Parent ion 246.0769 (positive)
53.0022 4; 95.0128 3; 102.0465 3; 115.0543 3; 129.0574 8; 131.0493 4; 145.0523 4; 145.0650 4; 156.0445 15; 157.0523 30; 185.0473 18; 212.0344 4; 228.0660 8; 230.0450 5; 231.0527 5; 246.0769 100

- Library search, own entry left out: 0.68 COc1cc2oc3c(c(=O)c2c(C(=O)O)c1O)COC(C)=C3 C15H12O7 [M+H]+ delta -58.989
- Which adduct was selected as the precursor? [M+H]+
- Neutral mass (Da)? 245.0688
- Suggest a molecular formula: C13H11NO4
- Compound: 6-(2-methoxyphenyl)-2-oxo-1,2-dihydropyridine-3-carboxylic acid
- Proposed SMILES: COc1ccccc1-c1ccc(C(=O)O)c(=O)[nH]1
- MS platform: Orbitrap ID-X
- Energy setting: merged NCE 20/45/60
